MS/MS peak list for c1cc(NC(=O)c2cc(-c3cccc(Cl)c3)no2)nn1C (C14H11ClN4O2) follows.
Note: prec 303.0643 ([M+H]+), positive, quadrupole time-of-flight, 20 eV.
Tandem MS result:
strong (30-100%):
148.051, 303.065 [C14H12ClN4O2+], 178.006 [C9H5ClNO+]
medium (5-30%):
124.051 [C5H6N3O+], 98.072 [C4H8N3+], 285.054 [C14H10ClN4O+], 275.071 [C13H12ClN4O+]
weak (0-5%):
180.021 [C9H7ClNO+], 233.059
Collision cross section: 175.0
